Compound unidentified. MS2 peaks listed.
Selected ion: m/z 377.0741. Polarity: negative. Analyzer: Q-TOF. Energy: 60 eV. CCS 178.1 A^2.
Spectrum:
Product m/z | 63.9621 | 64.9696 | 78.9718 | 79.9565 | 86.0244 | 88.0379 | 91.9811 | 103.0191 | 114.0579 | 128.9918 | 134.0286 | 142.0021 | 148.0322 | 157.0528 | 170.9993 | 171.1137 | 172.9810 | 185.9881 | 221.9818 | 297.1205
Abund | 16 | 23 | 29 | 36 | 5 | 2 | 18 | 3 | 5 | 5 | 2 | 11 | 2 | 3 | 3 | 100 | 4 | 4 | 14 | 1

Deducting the [M-H]- adduct from the precursor gives 377.0741 + 1.0073 = 378.0814 Da.
formula_candidates=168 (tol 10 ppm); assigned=C15H20ClFN2O4S; error=-0.7 ppm; rdbe=6
Main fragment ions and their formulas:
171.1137 C8H15N2O2-, loss of C7H4ClFO2S
91.9811 CH2NO2S-, loss of C14H17ClFNO2
79.9565 O3S-, loss of C15H19ClFN2O
64.9696 HO2S-, loss of C15H18ClFN2O2
63.9621 O2S-, loss of C15H19ClFN2O2
Portions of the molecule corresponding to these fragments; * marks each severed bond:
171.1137 *N1CCC(N(C)CC(=O)O)CC1
Verdict: 2-({1-[(3-chloro-4-fluorophenyl)methanesulfonyl]piperidin-4-yl}(methyl)amino)acetic acid, formula C15H20ClFN2O4S, SMILES OC(=O)CN(C)C1CCN(S(=O)(=O)Cc2ccc(F)c(Cl)c2)CC1.
